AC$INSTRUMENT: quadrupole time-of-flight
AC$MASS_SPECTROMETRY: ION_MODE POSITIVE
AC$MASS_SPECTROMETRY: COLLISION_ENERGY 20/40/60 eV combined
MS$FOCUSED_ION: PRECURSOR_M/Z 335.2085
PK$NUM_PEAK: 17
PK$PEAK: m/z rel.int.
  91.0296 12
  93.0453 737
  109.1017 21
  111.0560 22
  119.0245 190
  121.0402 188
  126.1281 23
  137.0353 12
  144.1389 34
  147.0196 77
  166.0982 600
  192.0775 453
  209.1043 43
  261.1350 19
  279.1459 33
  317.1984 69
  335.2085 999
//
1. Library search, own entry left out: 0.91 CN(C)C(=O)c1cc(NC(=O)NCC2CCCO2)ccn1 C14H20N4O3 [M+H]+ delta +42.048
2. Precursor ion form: [M+H]+
3. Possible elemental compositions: C17H26N4O3 (+2.2 ppm), C17H34O2S2 (+3.6 ppm), C15H23FN8 (-5.2 ppm), C14H30N4O3S (-7.9 ppm), C12H24F2N8O (-8.6 ppm); 20 CHNOPSFCl formulas within 10 ppm
4. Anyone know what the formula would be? C17H26N4O3
5. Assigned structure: C1(C)(C)CC(NC(=O)Nc2ccnc(C(=O)N(C)C)c2)C(C)(C)O1
